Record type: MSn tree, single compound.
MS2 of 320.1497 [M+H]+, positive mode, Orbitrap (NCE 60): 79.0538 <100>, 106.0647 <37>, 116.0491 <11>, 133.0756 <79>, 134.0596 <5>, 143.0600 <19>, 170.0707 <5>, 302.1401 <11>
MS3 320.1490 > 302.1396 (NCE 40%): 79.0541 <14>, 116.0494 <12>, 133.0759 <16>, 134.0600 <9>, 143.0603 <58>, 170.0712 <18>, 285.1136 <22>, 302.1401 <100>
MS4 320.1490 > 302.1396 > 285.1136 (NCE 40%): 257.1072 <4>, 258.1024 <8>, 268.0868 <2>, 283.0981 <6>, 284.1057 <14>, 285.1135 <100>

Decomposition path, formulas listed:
C18H18N5O+ -(H2O)-> C18H16N5+ -(H3N)-> C18H13N4+
- Neutral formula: C18H17N5O
- Deduced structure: O=C(Nc1cccc(-c2ccn[nH]2)c1)c1ncnc2c1CCCC2
